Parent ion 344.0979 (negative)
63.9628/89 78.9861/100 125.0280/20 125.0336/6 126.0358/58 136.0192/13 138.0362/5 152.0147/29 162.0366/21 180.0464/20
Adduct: [M-H]-
Candidate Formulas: C15H20FNO5S (+1.6 ppm), C15H21ClFN3OS (-7.6 ppm), C12H22Cl2FN3O3 (+8.6 ppm); 72 CHNOPSFCl formulas within 10 ppm
Formula: C15H20FNO5S
Precursor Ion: C15H19FNO5S-
Smiles: CS(=O)(=O)CCC(=O)Nc1cc(F)ccc1OCC1CCCO1
Name: N-{5-fluoro-2-[(oxolan-2-yl)methoxy]phenyl}-3-methanesulfonylpropanamide
Instrument: Bruker timsTOF Pro 2
Collision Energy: 60 eV
Ccs: 177.0
